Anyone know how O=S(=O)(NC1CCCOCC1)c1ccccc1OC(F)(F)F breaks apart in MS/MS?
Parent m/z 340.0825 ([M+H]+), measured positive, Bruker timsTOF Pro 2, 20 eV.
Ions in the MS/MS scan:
> 30 %	81.0709, 99.0813
5–30 %	79.0552, 222.0030
≤ 5 %	201.9983, 224.9849, 242.0102
CCS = 161.7
